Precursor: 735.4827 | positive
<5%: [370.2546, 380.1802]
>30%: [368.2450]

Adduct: [2M+H]+
Formula: C21H29N5O
Fragments: 368.2450 C21H30N5O+
Instrument: Bruker timsTOF Pro 2
Collision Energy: 20 eV
Ccs: 266.1
